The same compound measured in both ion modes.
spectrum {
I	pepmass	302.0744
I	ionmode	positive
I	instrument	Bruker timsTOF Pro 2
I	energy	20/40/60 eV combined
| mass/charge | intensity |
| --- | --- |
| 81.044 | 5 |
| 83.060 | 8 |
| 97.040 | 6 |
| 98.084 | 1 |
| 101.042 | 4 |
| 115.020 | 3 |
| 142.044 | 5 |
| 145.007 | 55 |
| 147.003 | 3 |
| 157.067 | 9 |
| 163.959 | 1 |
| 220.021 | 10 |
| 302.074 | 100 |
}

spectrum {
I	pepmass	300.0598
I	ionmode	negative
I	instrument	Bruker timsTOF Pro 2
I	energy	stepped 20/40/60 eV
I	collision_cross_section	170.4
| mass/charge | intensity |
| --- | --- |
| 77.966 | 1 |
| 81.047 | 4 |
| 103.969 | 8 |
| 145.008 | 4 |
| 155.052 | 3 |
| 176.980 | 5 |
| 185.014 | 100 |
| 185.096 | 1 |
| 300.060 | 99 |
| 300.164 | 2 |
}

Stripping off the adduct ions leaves 301.0671 from 302.0744 as [M+H]+, 301.0671 from 300.0598 as [M-H]-.
formula	C10H15N5O2S2
fragments	from the [M+H]+ precursor, 220.021 C6H10N3O2S2+, 145.007 C4H5N2O2S+, 142.044 C5H8N3S+, 83.060 C4H7N2+, 81.044 C4H5N2+
smiles	Cn1cc(S(=O)(=O)Nc2nnc(C(C)(C)C)s2)cn1
